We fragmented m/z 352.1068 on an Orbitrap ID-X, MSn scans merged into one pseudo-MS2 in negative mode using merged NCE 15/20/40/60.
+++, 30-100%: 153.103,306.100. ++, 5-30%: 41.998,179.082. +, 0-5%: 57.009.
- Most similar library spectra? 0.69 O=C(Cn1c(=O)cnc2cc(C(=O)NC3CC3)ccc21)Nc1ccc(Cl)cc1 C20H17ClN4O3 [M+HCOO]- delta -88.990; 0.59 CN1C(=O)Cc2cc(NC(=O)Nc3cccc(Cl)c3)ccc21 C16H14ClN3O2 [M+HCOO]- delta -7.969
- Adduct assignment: [M+HCOO]-
- Candidate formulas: C15H18ClN3O2 (-0.5 ppm), C12H22Cl2F3N (+1.5 ppm), C10H15F2N5O4 (-2.0 ppm), C11H16F3N5S (+2.4 ppm), C8H18ClN9S (-2.7 ppm); 19 CHNOPSFCl formulas within 5 ppm
- Which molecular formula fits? C15H18ClN3O2
- Classification: Benzene and substituted derivatives / N-phenylureas
- Functional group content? amide; urea; benzene ring; aryl chloride
- Structure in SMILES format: O=C(NNC(=O)C1C2CCCCC21)Nc1ccc(Cl)cc1
